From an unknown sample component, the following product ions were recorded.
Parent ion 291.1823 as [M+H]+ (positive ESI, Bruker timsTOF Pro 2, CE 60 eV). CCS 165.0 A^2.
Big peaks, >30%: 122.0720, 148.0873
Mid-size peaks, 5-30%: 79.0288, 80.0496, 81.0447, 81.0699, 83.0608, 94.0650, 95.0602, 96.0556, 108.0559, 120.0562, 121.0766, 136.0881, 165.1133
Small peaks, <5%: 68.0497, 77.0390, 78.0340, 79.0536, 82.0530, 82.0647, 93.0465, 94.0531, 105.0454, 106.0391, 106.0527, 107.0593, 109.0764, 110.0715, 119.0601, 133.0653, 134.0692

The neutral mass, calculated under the [M+H]+ assumption, is 291.1823 - 1.0073 = 290.1750 Da.
Filtering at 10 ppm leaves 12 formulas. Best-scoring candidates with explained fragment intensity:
C8H22N10S +0.2 ppm, 78%
C15H22N4O2 +2.6 ppm, 97%
C8H19FN10O +7.9 ppm, 81%
C10H20F2N8 -9.9 ppm, 79%
Scoring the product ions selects C15H22N4O2 (mass error +2.6 ppm, RDBE 7).
Annotated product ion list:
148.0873 C8H10N3+, loss of C7H13NO2
122.0720 C6H8N3+, loss of C9H15NO2
96.0556 C4H6N3+, loss of C11H17NO2
83.0608 C4H7N2+, loss of C11H16N2O2
81.0447 C4H5N2+, loss of C11H18N2O2
Cleaved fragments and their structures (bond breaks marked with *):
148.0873 *CCN(CC*)c1cccnn1
96.0556 *N(*)c1cccnn1
83.0608 *N1CCN(*)CC1
81.0447 *c1cccnn1
Everything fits CC1OCCCC1C(=O)N1CCN(c2cccnn2)CC1, a C15H22N4O2 molecule.
